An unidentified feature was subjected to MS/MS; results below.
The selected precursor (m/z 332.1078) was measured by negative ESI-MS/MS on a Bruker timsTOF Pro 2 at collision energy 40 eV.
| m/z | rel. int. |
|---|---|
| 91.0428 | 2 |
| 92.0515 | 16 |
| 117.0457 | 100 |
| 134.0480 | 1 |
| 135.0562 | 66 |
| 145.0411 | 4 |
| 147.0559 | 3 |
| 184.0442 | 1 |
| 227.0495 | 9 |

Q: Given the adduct [M-H]-, what is the neutral mass? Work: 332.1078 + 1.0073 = 333.1151 Da.
Formula: C16H19N3O3S, +1.1 ppm, RDBE 9 (one of 65 candidates at 10 ppm).
Main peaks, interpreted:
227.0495 C9H11N2O3S-, loss of C7H7N
147.0559 C8H7N2O-, loss of C8H11NO2S
145.0411 C8H5N2O-, loss of C8H13NO2S
135.0562 C7H7N2O-, loss of C9H11NO2S
117.0457 C7H5N2-, loss of C9H13NO3S
92.0515 C6H6N-, loss of C10H12N2O3S
Annotation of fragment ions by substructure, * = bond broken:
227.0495 *NC(=O)c1ccccc1NS(=O)(=O)CC
147.0559 *C(=O)NCCc1ccccn1
145.0411 *CNC(=O)c1ccccc1N*
135.0562 *NC(=O)c1ccccc1N*
Our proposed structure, CCS(=O)(=O)Nc1ccccc1C(=O)NCCc1ccccn1, matches the formula C16H19N3O3S.
